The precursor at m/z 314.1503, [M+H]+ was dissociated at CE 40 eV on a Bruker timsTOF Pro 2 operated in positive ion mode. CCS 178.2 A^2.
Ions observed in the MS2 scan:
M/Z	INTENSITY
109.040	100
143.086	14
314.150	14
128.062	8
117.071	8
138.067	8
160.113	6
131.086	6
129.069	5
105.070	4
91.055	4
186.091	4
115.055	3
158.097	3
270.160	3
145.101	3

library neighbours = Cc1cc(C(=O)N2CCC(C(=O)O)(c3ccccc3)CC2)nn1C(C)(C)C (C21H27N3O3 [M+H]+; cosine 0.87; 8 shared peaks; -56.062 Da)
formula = C17H19N3O3
smiles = Cn1nccc1C(=O)N1CCC(C(=O)O)(c2ccccc2)CC1
